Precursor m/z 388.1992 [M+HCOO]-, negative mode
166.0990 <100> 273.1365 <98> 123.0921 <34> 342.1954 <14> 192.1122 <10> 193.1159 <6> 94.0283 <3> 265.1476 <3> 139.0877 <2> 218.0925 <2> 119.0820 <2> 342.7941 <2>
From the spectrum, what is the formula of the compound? C18H25N5O2. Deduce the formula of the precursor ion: C19H26N5O4-. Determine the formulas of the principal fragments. 342.1954 C18H24N5O2-; 166.0990 C8H12N3O-; 123.0921 C7H11N2-. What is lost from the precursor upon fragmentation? CH2O2 (formic acid from the adduct) to 342.1954. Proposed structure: CC(C)Cn1cc(C(=O)NCc2cccnc2N2CCOCC2)cn1. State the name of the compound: 1-(2-methylpropyl)-N-{[2-(morpholin-4-yl)pyridin-3-yl]methyl}-1H-pyrazole-4-carboxamide. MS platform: Bruker timsTOF Pro 2. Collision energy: 40 eV. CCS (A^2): 199.6.
